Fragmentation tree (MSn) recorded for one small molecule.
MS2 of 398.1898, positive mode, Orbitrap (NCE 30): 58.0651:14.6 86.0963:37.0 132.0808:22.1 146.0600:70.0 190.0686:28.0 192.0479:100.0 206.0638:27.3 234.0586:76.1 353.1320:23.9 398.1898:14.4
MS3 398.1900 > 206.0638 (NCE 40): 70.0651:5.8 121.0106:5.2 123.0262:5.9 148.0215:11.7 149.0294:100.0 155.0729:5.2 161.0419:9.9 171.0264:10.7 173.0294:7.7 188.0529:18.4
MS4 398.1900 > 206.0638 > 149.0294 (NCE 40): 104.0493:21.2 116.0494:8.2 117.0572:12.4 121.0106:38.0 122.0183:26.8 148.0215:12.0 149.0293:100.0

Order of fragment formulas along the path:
C22H28N3O2S+ -(C11H16N2O)-> C11H12NOS+ -(C3H5O)-> C8H7NS+
1. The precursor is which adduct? [M+H]+
2. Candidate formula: C22H27N3O2S
3. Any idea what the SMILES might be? CCNC(C)CNC(=O)c1ccccc1SCC(=O)N1CCc2ccccc21
